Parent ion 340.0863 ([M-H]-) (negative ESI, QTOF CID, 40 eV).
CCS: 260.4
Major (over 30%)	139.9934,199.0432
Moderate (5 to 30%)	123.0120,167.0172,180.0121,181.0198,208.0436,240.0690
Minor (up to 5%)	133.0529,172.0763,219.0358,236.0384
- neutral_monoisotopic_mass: 341.0933
- Assign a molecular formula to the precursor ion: C15H18NO6S-
- Chemical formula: C15H19NO6S
- Calculate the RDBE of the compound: 7
- Notes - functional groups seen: carboxylic acid; amide; sulfone; methoxy; benzene ring; pyrrolidine
- Inferred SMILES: C1(C(=O)O)CCCN1C(=O)c1ccc(S(=O)(=O)CCOC)cc1
